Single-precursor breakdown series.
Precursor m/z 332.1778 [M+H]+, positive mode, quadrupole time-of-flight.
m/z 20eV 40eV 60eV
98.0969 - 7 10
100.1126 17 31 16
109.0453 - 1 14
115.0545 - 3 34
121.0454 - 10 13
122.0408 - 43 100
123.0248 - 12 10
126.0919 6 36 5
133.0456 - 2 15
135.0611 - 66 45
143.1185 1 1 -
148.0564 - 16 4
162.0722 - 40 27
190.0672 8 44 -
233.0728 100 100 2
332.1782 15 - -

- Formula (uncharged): C18H22FN3O2
- Exam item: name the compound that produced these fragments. N-{2-[2-(4-fluorophenyl)-1,3-oxazol-4-yl]ethyl}-3-methylpiperidine-1-carboxamide
- Please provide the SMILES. C1C(C)CCCN1C(=O)NCCc1coc(-c2ccc(F)cc2)n1
